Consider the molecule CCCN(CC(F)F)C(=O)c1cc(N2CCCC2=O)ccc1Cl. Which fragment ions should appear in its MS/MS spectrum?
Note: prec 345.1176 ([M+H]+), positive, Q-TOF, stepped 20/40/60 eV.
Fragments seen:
**tall** 222.0319 [C11H9ClNO2+]
**medium** 166.0061,194.0370 [C10H9ClNO+],345.1179 [C16H20ClF2N2O2+]
**short** 88.0201 [C3H3FNO+],117.0579 [C5H8FNO+],130.0656 [C9H8N+],131.0727 [C9H9N+],138.0108 [C7H5ClN+],139.0188,196.0498
CCS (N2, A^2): 174.8
